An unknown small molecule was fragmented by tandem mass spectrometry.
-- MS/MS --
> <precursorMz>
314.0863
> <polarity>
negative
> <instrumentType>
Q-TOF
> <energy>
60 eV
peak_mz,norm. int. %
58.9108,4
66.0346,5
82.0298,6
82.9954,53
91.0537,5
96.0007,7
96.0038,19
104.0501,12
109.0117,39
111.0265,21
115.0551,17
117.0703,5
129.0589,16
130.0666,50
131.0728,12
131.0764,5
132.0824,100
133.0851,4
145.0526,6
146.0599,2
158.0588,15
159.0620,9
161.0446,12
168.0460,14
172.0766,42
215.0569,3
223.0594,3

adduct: [M-H]-
neutral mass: 315.0929
precursor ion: C17H16NO3S-
fragments: 172.0766 C11H10NO-; 132.0824 C9H10N-; 130.0666 C9H8N-; 115.0551 C9H7-; 111.0265 C6H7S-; 109.0117 C6H5S-; 96.0038 C5H4S-; 82.9954 C4H3S-
formula: C17H17NO3S
rdbe: 10
groups: carboxylic acid, amide, benzene ring, thiophene
smiles: O=C(CCc1cccs1)Nc1ccc(C2CC2C(=O)O)cc1
